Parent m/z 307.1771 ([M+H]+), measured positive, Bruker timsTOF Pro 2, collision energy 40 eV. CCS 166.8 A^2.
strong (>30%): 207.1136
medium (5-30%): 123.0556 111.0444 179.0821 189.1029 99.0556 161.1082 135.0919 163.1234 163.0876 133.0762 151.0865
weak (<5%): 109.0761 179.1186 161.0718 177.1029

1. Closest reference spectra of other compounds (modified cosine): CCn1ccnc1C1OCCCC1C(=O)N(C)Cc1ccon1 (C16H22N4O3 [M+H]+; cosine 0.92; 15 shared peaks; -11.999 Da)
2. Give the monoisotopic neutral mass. 306.1692
3. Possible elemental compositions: C15H22N4O3 (+2.1 ppm), C14H27ClN2O3 (-3.9 ppm), C10H22F4N4O2 (+6.3 ppm), C15H25ClF2N2 (+7.8 ppm); 15 CHNOPSFCl formulas within 10 ppm
4. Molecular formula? C15H22N4O3
5. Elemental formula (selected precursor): C15H23N4O3+
6. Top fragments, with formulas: 207.1136 C11H15N2O2+; 189.1029 C11H13N2O+; 179.0821 C9H11N2O2+; 123.0556 C6H7N2O+; 111.0444 C6H7O2+
7. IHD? 7
8. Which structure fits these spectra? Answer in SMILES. CCn1ccnc1C1OCCCC1C(=O)N1CCNC(=O)C1
